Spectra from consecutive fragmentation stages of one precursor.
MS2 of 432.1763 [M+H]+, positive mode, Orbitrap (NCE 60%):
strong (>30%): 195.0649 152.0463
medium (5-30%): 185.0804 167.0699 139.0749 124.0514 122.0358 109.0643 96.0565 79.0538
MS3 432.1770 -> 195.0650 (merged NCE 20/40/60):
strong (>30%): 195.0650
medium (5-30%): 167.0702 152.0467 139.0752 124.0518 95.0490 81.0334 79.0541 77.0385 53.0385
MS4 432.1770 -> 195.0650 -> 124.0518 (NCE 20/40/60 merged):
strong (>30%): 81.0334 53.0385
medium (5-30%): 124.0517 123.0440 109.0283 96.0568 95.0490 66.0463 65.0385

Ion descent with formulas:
C21H26N3O7+ -(C11H15N3O3)-> C10H11O4+ -(C3H3O2)-> C7H8O2+
Which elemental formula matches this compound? C21H25N3O7
Translate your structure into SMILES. COc1cc(C(=O)Nc2cc(C(=O)N3CCOCC3)cn(C)c2=O)cc(OC)c1OC
